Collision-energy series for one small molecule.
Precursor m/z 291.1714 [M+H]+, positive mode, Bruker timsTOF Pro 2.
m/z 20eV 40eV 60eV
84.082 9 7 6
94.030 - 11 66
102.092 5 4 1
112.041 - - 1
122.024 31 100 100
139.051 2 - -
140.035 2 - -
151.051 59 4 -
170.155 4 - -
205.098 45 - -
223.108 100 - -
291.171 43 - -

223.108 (C11H15N2O3+) is most intense at low collision energy but is overtaken by 122.024 (C6H4NO2+) at high collision energy.
What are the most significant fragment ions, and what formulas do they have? 223.108 C11H15N2O3+; 205.098 C11H13N2O2+; 151.051 C7H7N2O2+; 122.024 C6H4NO2+; 94.030 C5H4NO+
Candidate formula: C16H22N2O3
Structure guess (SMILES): C1(OC2CCCC2)CCN(C(=O)c2cccnc2O)CC1
